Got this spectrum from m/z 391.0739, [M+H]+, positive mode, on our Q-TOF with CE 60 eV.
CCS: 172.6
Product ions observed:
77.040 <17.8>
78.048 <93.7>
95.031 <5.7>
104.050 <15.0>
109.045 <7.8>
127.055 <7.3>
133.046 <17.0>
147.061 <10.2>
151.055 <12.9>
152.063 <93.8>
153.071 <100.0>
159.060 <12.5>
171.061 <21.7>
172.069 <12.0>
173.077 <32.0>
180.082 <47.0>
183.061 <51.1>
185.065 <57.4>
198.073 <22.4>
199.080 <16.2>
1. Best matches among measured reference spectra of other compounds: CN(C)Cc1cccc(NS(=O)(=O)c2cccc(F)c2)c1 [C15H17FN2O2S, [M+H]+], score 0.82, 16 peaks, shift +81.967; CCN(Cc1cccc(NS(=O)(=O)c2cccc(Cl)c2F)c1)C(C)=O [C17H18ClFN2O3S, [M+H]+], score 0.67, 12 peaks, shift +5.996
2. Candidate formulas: C11H20FN2O8PS (+1.1 ppm), C16H14F4N2O3S (+1.3 ppm), C13H13ClF6N4O (-4.1 ppm), C9H19Cl2F3N4O5 (-4.7 ppm), C14H8F2N8O4 (+7.6 ppm); 215 CHNOPSFCl formulas within 10 ppm
3. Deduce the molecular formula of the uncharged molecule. C16H14F4N2O3S
4. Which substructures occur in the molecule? amide; aniline nitrogen; sulfonamide; benzene ring; trifluoromethyl; aryl fluoride
5. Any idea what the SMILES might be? CN(Cc1cccc(NS(=O)(=O)c2ccccc2F)c1)C(=O)C(F)(F)F
6. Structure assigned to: 2,2,2-trifluoro-N-{[3-(2-fluorobenzenesulfonamido)phenyl]methyl}-N-methylacetamide
